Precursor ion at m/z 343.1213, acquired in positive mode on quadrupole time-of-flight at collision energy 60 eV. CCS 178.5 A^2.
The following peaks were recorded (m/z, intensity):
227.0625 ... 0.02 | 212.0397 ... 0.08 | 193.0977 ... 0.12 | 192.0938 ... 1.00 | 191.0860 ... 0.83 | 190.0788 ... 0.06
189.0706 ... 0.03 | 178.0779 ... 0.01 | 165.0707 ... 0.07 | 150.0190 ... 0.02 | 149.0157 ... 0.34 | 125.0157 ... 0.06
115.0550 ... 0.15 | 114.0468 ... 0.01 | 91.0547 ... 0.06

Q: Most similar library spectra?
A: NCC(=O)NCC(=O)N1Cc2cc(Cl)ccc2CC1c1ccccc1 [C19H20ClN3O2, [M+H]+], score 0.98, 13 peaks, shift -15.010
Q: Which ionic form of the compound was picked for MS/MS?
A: [M+H]+
Q: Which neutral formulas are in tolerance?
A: C16H22O6S (+0.9 ppm), C10H21ClFN6O2P (+1.2 ppm), C19H19ClN2O2 (+1.5 ppm), C12H18N6O4S (+8.8 ppm); 75 CHNOPSFCl formulas within 10 ppm
Q: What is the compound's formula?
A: C19H19ClN2O2
Q: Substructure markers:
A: 125.0157 = chlorobenzyl; 91.0547 = benzyl/tropylium
Q: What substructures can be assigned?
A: amide, benzene ring, aryl chloride
Q: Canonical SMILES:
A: CC(=O)NCC(=O)N1Cc2cc(Cl)ccc2CC1c1ccccc1
Q: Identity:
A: N-[2-(7-chloro-3-phenyl-1,2,3,4-tetrahydroisoquinolin-2-yl)-2-oxoethyl]acetamide
